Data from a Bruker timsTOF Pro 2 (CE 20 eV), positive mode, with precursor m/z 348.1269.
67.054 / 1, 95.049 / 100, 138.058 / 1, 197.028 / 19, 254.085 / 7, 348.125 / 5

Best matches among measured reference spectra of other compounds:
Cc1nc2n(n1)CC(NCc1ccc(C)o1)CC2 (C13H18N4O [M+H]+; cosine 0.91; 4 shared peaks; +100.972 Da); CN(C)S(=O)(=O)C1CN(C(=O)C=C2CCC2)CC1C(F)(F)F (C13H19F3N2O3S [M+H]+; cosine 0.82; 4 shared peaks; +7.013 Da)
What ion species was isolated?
[M+H]+
Top-ranked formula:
C18H21NO4S
Which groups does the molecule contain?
amide; sulfone; benzene ring; furan
Proposed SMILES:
Cc1ccc(S(C)(=O)=O)cc1C(=O)N(C1CC1)C(C)c1ccco1
